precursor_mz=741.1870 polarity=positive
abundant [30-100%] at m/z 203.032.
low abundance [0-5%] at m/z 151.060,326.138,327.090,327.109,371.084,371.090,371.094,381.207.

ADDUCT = [2M+H]+
FORMULA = C15H13F3N4O4
GROUPS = carboxylic acid, amide, benzene ring, trifluoromethyl
SMILES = c1cc(OCC(F)(F)F)ccc1C(=O)N1Cc2nncn2CC1C(=O)O
INSTRUMENT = Bruker timsTOF Pro 2
COLLISION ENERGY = 60 eV
CCS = 266.0
